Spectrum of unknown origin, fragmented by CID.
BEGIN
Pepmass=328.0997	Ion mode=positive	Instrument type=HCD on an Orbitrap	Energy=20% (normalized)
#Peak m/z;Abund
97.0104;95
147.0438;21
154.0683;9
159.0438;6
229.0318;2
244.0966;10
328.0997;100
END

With [M+H]+ as the ion type, we get M = 328.0997 - 1.0073 = 327.0924.
With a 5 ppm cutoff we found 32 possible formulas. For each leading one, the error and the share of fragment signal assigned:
C8H15F2N7O3S -0.3 ppm, 100%
C18H17NO3S -1.5 ppm, 100%
C12H18N5O2PS +1.7 ppm, 93%
C11H14FN7O2S +3.2 ppm, 98%
C15H18FNO4S -5.0 ppm, 98%
Equal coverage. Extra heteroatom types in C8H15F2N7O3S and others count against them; C18H17NO3S stands (-1.5 ppm, RDBE 11).
Identify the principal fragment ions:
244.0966 C14H14NO3+, loss of C4H4S
154.0683 C8H12NS+, loss of C10H6O3
147.0438 C9H7O2+, loss of C9H11NOS
97.0104 C5H5S+, loss of C13H13NO3
Answer: C18H17NO3S, CCCN(Cc1ccsc1)C(=O)c1cc(=O)c2ccccc2o1
